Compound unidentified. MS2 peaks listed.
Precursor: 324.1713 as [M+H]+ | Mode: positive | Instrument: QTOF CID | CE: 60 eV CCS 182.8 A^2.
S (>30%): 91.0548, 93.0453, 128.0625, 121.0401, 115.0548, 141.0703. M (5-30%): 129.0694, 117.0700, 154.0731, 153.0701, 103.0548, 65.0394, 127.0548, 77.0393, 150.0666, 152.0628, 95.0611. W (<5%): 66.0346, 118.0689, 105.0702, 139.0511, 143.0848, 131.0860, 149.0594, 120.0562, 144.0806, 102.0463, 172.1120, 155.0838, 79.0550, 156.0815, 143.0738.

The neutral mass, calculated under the [M+H]+ assumption, is 324.1713 - 1.0073 = 323.1640 Da.
Mass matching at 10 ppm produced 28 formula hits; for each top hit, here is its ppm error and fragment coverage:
C16H22FN3O3 -1.5 ppm, 96%
C19H21N3O2 +2.0 ppm, 99%
C14H22ClN7 +4.6 ppm, 94%
C12H18FN9O +6.8 ppm, 98%
C16H25N3O2S -8.4 ppm, 95%
Fragment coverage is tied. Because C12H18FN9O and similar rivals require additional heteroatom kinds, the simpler C19H21N3O2 is chosen (+2.0 ppm; RDBE 11).
Main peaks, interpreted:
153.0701 C12H9+, loss of C7H13N3O2
141.0703 C11H9+, loss of C8H13N3O2
129.0694 C10H9+, loss of C9H13N3O2
128.0625 C10H8+, loss of C9H14N3O2
121.0401 C6H5N2O+, loss of C13H17NO
117.0700 C9H9+, loss of C10H13N3O2
115.0548 C9H7+, loss of C10H15N3O2
93.0453 C5H5N2+, loss of C14H17NO2
91.0548 C7H7+, loss of C12H15N3O2; benzyl/tropylium
Structural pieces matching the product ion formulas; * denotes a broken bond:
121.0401 *C(=O)c1ccc(C)nn1
93.0453 *c1ccc(C)nn1
91.0548 *C(*)c1ccccc1
Matched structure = 3-methyl-6-{3-phenyl-octahydropyrano[4,3-b]pyrrole-1-carbonyl}pyridazine, C19H21N3O2, Cc1ccc(C(=O)N2CC(c3ccccc3)C3COCCC32)nn1
The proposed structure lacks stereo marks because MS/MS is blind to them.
